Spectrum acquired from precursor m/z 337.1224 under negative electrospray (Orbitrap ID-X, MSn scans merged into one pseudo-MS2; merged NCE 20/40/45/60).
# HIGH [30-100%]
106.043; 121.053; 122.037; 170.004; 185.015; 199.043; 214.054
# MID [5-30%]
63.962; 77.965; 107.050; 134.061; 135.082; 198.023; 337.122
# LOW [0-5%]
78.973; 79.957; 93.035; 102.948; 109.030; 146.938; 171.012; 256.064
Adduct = [M-H]-
Formula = C16H22N2O4S
Smiles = CCOc1ccc(S(=O)(=O)NCC(O)c2cccn2C)cc1C
